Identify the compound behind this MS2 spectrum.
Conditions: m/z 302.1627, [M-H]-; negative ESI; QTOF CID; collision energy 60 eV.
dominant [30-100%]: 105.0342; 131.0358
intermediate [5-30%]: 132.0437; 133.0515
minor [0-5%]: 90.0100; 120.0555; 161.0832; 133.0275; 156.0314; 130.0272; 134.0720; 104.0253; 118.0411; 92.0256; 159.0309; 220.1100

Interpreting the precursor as [M-H]- gives M = 302.1627 + 1.0073, i.e. 303.1700 Da.
Considering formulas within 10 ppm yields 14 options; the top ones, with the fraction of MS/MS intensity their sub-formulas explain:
C15H21N5O2 +1.5 ppm, 100%
C13H26N3O3P -4.0 ppm, 60%
C13H20F3N5 +9.6 ppm, 72%
The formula C15H21N5O2 best accounts for the observed fragments, at +1.5 ppm and RDBE 8.
Explaining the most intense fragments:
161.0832 C8H9N4-, loss of C7H11NO2
156.0314 C7H2N5-, loss of C8H18O2
134.0720 C7H8N3-, loss of C8H12N2O2
133.0515 C6H5N4-, loss of C9H15NO2
131.0358 C6H3N4-, loss of C9H17NO2
120.0555 C6H6N3-, loss of C9H14N2O2
104.0253 C5H2N3-, loss of C10H18N2O2
90.0100 C4N3-, loss of C11H20N2O2
Solution: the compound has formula C15H21N5O2 and SMILES CCn1cc(-c2n[nH]cc2C(=O)NC2COC(C)(C)C2)cn1.
